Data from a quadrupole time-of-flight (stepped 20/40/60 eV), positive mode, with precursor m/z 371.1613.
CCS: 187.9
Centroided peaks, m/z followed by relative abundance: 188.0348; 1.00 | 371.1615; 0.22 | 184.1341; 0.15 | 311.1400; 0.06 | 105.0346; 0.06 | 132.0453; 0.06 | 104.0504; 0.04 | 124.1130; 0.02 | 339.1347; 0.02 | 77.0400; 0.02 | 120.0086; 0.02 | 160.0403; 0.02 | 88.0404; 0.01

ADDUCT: [M+H]+
FORMULA: C20H22N2O5
GROUPS: ester, amide, methoxy, pyridine, pyrrolidine, furan
NAME: methyl 1-[6-(furan-2-yl)-2-oxo-1,2-dihydropyridine-3-carbonyl]-octahydro-1H-indole-2-carboxylate
SMILES: O=C(OC)C1CC2CCCCC2N1C(=O)c1ccc(-c2ccco2)[nH]c1=O
